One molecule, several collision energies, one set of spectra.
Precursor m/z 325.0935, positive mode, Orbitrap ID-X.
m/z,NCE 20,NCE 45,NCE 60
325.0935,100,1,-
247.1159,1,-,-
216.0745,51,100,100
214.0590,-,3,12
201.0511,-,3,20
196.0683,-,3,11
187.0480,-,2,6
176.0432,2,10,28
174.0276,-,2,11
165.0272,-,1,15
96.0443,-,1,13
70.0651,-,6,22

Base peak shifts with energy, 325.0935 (C11H16F3N4O2S+) first, then 216.0745 (C9H9F3N3+) at the top of the ramp.
Adduct: [M+H]+
Fragments: 216.0745 C9H9F3N3+; 214.0590 C9H7F3N3+; 196.0683 C9H8F2N3+; 176.0432 C6H5F3N3+; 174.0276 C6H3F3N3+; 70.0651 C4H8N+
Formula: C11H15F3N4O2S
Smiles: N(C)(C1CCN(c2nccc(C(F)(F)F)n2)C1)S(C)(=O)=O
